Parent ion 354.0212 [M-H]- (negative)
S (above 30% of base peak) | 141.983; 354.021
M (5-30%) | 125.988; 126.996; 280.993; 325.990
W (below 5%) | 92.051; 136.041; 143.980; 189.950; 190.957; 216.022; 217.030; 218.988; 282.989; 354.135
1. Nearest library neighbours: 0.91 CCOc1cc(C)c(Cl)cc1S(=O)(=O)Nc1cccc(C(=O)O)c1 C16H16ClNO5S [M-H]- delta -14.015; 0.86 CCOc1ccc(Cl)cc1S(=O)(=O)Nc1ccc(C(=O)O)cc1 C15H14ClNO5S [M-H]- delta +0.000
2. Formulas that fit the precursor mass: C15H14ClNO5S (+1.0 ppm), C8H20Cl2N3O4PS (-1.2 ppm), C12H15ClFNO6S (-2.2 ppm), C15H10N5O2PS (-2.3 ppm), C10H11F6NO4S (-7.9 ppm); 132 CHNOPSFCl formulas within 10 ppm
3. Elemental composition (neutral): C15H14ClNO5S
4. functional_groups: carboxylic acid, aniline nitrogen, sulfonamide, benzene ring, aryl chloride
5. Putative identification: 3-(5-chloro-2-ethoxybenzenesulfonamido)benzoic acid
6. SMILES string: CCOc1ccc(Cl)cc1S(=O)(=O)Nc1cccc(C(=O)O)c1
7. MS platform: Bruker timsTOF Pro 2
8. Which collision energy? stepped 20/40/60 eV
9. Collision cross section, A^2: 174.2
